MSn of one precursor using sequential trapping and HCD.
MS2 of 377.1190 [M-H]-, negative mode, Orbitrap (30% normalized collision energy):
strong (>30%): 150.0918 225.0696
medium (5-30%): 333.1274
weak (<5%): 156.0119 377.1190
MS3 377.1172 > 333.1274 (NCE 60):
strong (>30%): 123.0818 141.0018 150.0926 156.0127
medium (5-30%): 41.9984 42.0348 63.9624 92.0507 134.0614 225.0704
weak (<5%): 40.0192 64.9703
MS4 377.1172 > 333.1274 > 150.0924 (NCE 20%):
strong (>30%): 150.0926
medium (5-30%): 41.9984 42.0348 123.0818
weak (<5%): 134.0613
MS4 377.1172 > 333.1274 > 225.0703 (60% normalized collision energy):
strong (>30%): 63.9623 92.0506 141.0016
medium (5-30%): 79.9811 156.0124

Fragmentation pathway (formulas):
C18H21N2O5S- -(CO2)-> C17H21N2O3S- -(C8H9NO2S)-> C9H12NO-
C18H21N2O5S- -(CO2)-> C17H21N2O3S- -(C7H8O)-> C10H13N2O2S-
Q: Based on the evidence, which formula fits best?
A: C18H22N2O5S
Q: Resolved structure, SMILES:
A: CC1=C(C(=O)N2CCN(S(=O)(=O)c3ccc(C(=O)O)cc3)CC2)CCC1
